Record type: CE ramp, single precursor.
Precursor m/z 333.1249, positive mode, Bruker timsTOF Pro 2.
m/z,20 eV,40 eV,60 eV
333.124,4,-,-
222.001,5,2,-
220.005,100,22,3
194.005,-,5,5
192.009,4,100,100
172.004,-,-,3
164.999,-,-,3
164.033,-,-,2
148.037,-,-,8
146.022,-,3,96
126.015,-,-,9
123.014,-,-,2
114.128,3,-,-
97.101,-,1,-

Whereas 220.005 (C8H5F3NOS+) is the most intense fragment under gentle conditions, 192.009 (C7H5F3NS+) prevails under harsh ones.
ADDUCT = [M+H]+
FRAGMENTS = 220.005 C8H5F3NOS+, 192.009 C7H5F3NS+, 146.022 C6H3F3N+
FORMULA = C15H19F3N2OS
SMILES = O=C(CSc1ccc(C(F)(F)F)cn1)NC1CCCCCC1
